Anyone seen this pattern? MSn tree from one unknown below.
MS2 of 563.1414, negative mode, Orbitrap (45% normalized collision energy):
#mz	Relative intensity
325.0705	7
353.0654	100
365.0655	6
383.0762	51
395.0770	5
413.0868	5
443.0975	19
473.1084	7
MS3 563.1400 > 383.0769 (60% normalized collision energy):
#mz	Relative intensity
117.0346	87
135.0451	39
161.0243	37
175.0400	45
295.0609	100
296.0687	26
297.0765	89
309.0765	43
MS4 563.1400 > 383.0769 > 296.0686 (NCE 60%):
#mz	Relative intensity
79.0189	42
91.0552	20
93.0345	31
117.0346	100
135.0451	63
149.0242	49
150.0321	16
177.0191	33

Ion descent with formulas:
C26H27O14- -(C6H12O6)-> C20H15O8- -(C3H3O3)-> C17H12O5-
Adduct: [M-H]-
Formula: C26H28O14
Np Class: Shikimates and Phenylpropanoids; Flavonoids
Smiles: O=c1cc(-c2ccc(O)cc2)oc2c(C3OCC(O)C(O)C3O)c(O)c(C3OC(CO)C(O)C(O)C3O)c(O)c12
Name: Vicenin 3
Reported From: Passiflora incarnata, Vitex polygama, Vitex lucens, Viola philippica, among others
